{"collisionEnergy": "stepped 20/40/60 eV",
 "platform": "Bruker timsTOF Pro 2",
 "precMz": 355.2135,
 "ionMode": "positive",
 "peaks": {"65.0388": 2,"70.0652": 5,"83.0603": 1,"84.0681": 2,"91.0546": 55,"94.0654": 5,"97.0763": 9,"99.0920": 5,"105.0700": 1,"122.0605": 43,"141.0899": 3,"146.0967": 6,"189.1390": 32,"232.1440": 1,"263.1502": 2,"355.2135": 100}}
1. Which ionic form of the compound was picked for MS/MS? [M+H]+
2. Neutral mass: 354.2056
3. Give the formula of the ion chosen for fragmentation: C20H27N4O2+
4. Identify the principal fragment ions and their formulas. 189.1390 C12H17N2+; 146.0967 C10H12N+; 122.0605 C7H8NO+; 99.0920 C5H11N2+; 97.0763 C5H9N2+; 94.0654 C6H8N+; 91.0546 C7H7+; 70.0652 C4H8N+
5. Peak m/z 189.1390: C12H17N2+
6. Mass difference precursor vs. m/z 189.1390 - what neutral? C8H10N2O2
7. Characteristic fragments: 91.0546 = benzyl/tropylium
8. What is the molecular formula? C20H26N4O2
9. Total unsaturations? 10
10. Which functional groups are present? amide, methoxy, tertiary amine, benzene ring, pyridine, piperazine
11. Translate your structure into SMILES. COc1ccc(CNC(=O)CN2CCN(Cc3ccccc3)CC2)cn1
